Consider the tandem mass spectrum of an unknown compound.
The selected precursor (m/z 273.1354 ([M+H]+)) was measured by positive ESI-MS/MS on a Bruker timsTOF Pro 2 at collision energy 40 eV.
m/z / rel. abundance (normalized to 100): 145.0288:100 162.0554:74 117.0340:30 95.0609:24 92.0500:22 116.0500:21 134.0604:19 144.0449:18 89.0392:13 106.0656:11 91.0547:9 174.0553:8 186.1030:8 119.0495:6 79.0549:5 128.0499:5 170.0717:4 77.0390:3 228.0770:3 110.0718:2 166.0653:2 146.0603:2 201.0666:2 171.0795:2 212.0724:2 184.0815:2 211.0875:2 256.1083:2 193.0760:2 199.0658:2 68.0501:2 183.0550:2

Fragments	162.0554 C9H8NO2+; 145.0288 C9H5O2+; 117.0340 C8H5O+
Formula	C14H16N4O2
Rdbe	9
Smiles	CCc1[nH]ncc1NC(=O)c1cccc(C(N)=O)c1C
